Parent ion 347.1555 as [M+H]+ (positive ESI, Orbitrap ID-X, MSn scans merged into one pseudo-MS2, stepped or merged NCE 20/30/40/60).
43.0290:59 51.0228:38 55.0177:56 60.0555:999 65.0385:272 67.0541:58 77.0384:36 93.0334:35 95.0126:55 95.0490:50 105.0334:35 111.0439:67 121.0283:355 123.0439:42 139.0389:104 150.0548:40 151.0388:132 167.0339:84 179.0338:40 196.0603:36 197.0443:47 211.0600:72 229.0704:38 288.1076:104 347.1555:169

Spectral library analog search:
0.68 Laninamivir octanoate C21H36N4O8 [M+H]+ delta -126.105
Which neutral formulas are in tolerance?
C13H22N4O7 (-1.8 ppm), C14H23FN4O3S (+2.1 ppm), C11H28Cl2N6S (+2.6 ppm), C10H22F3N6O2P (-3.4 ppm), C9H24ClFN8OS (+4.6 ppm); 33 CHNOPSFCl formulas within 5 ppm
Write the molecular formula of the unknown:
C13H22N4O7
Fragment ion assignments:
288.1076 C12H18NO7+; 151.0388 C8H7O3+; 121.0283 C7H5O2+; 65.0385 C5H5+; 60.0555 CH6N3+
Candidate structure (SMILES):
COC(C(O)CO)C1OC(C(=O)O)=CC(N=C(N)N)C1NC(C)=O
Name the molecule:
Laninamivir
